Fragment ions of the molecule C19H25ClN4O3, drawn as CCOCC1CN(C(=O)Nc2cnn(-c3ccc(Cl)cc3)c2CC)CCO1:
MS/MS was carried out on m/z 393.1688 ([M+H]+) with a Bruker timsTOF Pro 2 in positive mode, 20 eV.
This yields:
100.0764|0.03,126.0553|0.02,128.0710|0.05,146.1181|0.27,172.0973|0.04,248.0591|0.70,347.1280|0.03,393.1695|1.00
CCS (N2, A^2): 200.1
